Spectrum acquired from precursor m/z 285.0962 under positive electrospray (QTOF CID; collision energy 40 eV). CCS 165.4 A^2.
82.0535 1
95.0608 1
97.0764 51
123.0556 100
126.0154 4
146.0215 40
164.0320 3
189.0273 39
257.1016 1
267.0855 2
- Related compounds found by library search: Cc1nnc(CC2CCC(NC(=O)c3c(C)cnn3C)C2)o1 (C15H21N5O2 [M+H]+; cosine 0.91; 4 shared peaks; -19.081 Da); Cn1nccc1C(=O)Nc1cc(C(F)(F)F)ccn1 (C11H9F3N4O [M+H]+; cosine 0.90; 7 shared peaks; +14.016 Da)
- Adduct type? [M+H]+
- Theoretical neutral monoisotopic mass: 284.0885
- Best-fit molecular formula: C12H11F3N4O
- Fragment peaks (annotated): 189.0273 C7H4F3N2O+, 146.0215 C6H3F3N+, 126.0154 C6H2F2N+, 123.0556 C6H7N2O+, 97.0764 C5H9N2+
- Fragment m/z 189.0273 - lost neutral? C5H8N2
- Anyone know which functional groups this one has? amide, pyridine, pyrazole, trifluoromethyl
- Which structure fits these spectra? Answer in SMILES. Cc1cc(C(=O)Nc2cc(C(F)(F)F)ccn2)n(C)n1
